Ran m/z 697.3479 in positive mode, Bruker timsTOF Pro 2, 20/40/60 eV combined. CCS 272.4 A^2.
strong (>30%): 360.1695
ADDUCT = [2M+Na]+
NEUTRAL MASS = 337.1790
FORMULA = C20H23N3O2
PRECURSOR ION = C40H46N6NaO4+
